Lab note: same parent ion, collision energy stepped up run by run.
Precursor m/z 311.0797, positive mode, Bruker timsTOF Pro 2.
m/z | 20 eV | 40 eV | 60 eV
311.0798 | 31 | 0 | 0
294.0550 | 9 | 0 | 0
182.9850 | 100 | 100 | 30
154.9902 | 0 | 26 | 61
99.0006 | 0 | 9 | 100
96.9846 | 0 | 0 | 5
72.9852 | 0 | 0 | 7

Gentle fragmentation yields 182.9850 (C8H4ClO3+) as the main ion, while stronger fragmentation makes 99.0006 (C5H4Cl+) the main ion.
Adduct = [M+H]+
Fragments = 182.9850 C8H4ClO3+; 154.9902 C7H4ClO2+; 99.0006 C5H4Cl+
Formula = C14H15ClN2O4
Smiles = c1c(C(=O)N2CC(C)C(C(N)=O)C2)cc2c(c1Cl)OCO2
